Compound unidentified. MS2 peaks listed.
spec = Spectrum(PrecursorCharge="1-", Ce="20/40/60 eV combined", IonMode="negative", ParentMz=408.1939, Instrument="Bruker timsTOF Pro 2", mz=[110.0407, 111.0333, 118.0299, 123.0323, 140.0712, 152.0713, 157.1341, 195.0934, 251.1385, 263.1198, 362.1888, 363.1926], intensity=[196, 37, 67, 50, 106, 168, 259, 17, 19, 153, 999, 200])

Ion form [M+HCOO]-; neutral M computed as 408.1939 - 44.9982 = 363.1957.
Elemental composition C19H26FN3O3 (-0.3 ppm, RDBE 8), picked from 41 formulas within 10 ppm.
Sub-formulas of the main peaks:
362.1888 C19H25FN3O3-, loss of formic acid from the adduct (CH2O2)
263.1198 C14H16FN2O2-, loss of C6H11NO3
157.1341 C8H17N2O-, loss of C12H10FNO4
152.0713 C8H10NO2-, loss of C12H17FN2O3
140.0712 C7H10NO2-, loss of C13H17FN2O3
118.0299 C7H4NO-, loss of C13H23FN2O4
110.0407 C6H5FN-, loss of C14H22N2O5
Structure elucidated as CCN(CC(=O)NC(C)(C)C)C(=O)C1CC(=O)N(c2ccccc2F)C1; its formula is C19H26FN3O3.
A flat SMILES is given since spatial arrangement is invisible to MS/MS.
